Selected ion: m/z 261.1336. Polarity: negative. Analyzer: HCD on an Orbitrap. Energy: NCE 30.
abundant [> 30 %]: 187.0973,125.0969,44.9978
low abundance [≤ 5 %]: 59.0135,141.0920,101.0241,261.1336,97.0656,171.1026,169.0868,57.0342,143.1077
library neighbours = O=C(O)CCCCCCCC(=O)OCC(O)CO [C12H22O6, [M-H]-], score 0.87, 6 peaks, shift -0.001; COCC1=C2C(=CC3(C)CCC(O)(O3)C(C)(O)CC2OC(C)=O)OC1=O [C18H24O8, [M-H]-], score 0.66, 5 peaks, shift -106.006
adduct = [M+HCOO]-
candidate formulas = C12H21FS (+2.8 ppm), C11H20O4 (-3.5 ppm)
formula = C11H20O4
class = Fatty Acyls / Fatty alcohols
smiles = CCCCCC(O)C1CC(CO)OC1=O
name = 3-(1-hydroxyhexyl)-5-(hydroxymethyl)oxolan-2-one
